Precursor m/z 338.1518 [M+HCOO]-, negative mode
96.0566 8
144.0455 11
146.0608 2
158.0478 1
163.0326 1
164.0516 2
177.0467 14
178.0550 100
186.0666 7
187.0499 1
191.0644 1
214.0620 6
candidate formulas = C15H20FN3O2 (-1.2 ppm), C8H20FN9S (-3.6 ppm), C13H19F4N3 (+7.1 ppm), C11H16FN9 (+7.9 ppm); 15 CHNOPSFCl formulas within 10 ppm
formula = C15H20FN3O2
smiles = CCC(C)NC(=O)CNc1cc2c(cc1F)NC(=O)CC2
instrument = Bruker timsTOF Pro 2
collision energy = 60 eV
ccs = 179.8
